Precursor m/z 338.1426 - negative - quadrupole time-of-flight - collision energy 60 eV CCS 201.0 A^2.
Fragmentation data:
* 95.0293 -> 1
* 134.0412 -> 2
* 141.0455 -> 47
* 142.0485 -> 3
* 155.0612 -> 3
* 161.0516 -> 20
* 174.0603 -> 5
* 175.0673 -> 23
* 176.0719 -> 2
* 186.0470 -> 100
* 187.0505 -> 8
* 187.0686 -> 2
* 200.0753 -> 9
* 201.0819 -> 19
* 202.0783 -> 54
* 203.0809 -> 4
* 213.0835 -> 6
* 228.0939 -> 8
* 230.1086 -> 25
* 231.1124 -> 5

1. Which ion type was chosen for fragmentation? [M-H]-
2. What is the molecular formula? C18H18FN5O
3. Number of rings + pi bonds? 12
4. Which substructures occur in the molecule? amide; benzene ring; pyrrolidine; imidazole; pyrazole; aryl fluoride
5. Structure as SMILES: O=C(Cc1ccn[nH]1)N1CCCC1c1nc(-c2ccccc2F)c[nH]1
